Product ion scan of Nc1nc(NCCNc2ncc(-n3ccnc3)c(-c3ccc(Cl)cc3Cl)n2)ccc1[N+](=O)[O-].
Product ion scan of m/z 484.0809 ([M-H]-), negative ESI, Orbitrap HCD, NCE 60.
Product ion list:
304.0164, 39; 268.0399, 6; 241.0289, 10; 217.0285, 4; 179.0575, 31; 153.0418, 100; 152.0465, 4; 149.0466, 3; 136.0152, 10; 133.0515, 5; 132.0567, 8; 119.0362, 5; 111.0198, 20; 106.0409, 10; 45.9931, 12
